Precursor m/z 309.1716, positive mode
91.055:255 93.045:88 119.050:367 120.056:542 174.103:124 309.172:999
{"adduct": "[M+H]+", "formula": "C18H20N4O", "smiles": "CCCC(NC(=O)c1ccccc1C)c1nnc2ccccn12", "name": "2-methyl-N-(1-{[1,2,4]triazolo[4,3-a]pyridin-3-yl}butyl)benzamide", "instrument": "Bruker timsTOF Pro 2", "collision_energy": "20/40/60 eV combined", "ccs": "178.5"}
